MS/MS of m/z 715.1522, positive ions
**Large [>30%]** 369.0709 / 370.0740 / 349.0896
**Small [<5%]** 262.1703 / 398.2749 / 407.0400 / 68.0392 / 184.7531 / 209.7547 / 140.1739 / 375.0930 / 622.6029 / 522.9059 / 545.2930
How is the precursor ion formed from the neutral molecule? [2M+Na]+
Neutral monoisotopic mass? 346.0808
Based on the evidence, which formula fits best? C14H14ClF3N4O
What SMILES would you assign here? FC(F)(F)c1nnc2n1CCN(CCOc1cccc(Cl)c1)C2
Instrument: Bruker timsTOF Pro 2
Energy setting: 60 eV
CCS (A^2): 241.3
